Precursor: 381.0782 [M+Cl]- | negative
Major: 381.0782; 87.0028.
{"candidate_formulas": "C11H19ClN8OS (-0.9 ppm), C18H19ClN2O3 (+1.1 ppm), C14H20FN2O5P (-1.7 ppm); 43 CHNOPSFCl formulas within 5 ppm", "formula": "C18H19ClN2O3", "instrument": "Orbitrap ID-X", "collision_energy": "stepped or merged NCE 15/20/60"}
